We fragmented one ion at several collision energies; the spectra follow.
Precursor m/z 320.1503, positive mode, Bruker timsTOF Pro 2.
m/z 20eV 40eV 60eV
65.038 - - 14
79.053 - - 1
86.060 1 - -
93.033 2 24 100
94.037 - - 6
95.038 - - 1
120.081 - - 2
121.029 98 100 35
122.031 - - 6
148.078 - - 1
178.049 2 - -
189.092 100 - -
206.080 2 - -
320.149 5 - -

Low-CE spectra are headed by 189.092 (C12H13O2+); high-CE spectra are headed by 93.033 (C6H5O+).
{"adduct": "[M+H]+", "fragments": "189.092 C12H13O2+, 121.029 C7H5O2+, 93.033 C6H5O+, 65.038 C5H5+", "formula": "C17H21NO5", "smiles": "CC(C)=CCOc1cccc(C(=O)N2CCOCC2C(=O)O)c1"}
